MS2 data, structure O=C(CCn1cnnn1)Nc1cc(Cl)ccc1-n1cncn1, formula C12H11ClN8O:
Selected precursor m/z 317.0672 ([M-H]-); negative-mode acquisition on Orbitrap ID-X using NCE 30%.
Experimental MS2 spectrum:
69.0201[86] [CHN4-] 166.0170[31] 193.0278[100] [C8H6ClN4-] 289.0604[2] 317.0666[10] [C12H10ClN8O-]
